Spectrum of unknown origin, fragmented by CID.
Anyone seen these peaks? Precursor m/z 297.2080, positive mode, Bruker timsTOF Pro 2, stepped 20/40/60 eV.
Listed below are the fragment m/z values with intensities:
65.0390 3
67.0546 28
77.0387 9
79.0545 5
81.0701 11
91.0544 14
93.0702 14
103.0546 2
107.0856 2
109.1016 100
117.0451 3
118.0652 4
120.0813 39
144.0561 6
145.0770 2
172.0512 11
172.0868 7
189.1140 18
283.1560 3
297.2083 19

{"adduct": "[M+H]+", "diagnostic_ions": "91.0544 = benzyl/tropylium, 77.0387 = phenyl", "formula": "C18H24N4", "rdbe": "9", "smiles": "CC12CC1CCCC2NCc1ccc(Cn2cncn2)cc1"}
